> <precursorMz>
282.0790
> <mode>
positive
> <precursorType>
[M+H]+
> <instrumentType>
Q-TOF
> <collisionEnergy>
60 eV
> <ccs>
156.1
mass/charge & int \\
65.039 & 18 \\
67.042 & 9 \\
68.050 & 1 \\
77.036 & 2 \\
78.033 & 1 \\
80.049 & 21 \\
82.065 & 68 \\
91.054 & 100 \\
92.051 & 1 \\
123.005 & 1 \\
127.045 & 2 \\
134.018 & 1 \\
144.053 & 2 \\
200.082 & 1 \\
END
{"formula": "C13H15NO4S", "smiles": "C#CCCC(NS(=O)(=O)c1ccc(C)cc1)C(=O)O", "name": "(2S)-2-(4-methylbenzenesulfonamido)hex-5-ynoic acid"}
